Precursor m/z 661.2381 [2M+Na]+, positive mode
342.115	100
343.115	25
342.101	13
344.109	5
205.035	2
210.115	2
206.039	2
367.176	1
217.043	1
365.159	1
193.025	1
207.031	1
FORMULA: C17H21NO3S
SMILES: COCC1CCN(C(=O)c2sc3ccc(OC)cc3c2C)C1
INSTRUMENT: Bruker timsTOF Pro 2
COLLISION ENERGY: 60 eV
CCS: 261.8
